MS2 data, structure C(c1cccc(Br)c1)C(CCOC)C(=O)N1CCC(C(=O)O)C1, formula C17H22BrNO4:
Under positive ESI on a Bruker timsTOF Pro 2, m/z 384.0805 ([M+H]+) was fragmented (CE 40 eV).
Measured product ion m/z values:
dominant, above 30% of base peak: 130.0785, 352.0549 [C16H19BrNO3+], 208.9966 [C10H10Br+], 236.9914 [C11H10BrO+] | intermediate, 5-30%: 183.0903 [C9H13NO3+], 182.0818 [C9H12NO3+], 142.0506 [C6H8NO3+], 129.0708, 168.9651 [C7H6Br+], 116.0725 [C5H10NO2+], 98.0616 [C5H8NO+] | minor, below 5%: 124.0410 [C6H6NO2+], 114.0571 [C5H8NO2+]
Collision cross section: 177.1
